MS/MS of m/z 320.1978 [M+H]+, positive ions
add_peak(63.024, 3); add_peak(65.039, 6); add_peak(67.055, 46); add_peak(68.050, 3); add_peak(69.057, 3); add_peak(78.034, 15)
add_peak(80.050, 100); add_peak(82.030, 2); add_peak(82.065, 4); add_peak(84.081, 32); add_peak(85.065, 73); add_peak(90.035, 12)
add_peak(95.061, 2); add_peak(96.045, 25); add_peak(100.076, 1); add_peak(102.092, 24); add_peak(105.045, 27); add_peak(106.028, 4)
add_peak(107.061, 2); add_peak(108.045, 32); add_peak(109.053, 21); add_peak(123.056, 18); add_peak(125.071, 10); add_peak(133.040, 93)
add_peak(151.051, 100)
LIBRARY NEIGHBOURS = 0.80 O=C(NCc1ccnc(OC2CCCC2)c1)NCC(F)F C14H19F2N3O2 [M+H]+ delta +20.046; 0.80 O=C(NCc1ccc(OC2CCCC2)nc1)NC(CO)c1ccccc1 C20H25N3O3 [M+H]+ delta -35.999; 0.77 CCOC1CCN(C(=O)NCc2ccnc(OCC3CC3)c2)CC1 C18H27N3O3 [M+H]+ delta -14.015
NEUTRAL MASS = 319.1896
CANDIDATE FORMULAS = C10H25N9OS (+0.8 ppm), C17H25N3O3 (+2.9 ppm), C15H22FN7 (-4.9 ppm), C14H29N3O3S (-7.6 ppm), C17H28ClF2N (+8.4 ppm); 17 CHNOPSFCl formulas within 10 ppm
FORMULA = C17H25N3O3
FRAGMENTS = 151.051 C7H7N2O2+, 133.040 C7H5N2O+, 85.065 C5H9O+, 80.050 C5H6N+, 67.055 C5H7+
GROUPS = urea, pyridine
NAME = 1-{[2-(cyclopentyloxy)pyridin-4-yl]methyl}-3-[(oxolan-2-yl)methyl]urea
SMILES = O=C(NCc1ccnc(OC2CCCC2)c1)NCC1CCCO1
INSTRUMENT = Bruker timsTOF Pro 2
COLLISION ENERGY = 60 eV
CCS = 183.2
